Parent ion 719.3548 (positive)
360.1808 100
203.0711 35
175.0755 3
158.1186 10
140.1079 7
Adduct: [2M+H]+
Formula: C20H25NO5
Rdbe: 9
Smiles: O=C(O)CCC1CCCCN1C(=O)C1CC1c1ccc2c(c1)OCCO2
Instrument: Bruker timsTOF Pro 2
Collision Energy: stepped 20/40/60 eV
Ccs: 255.6
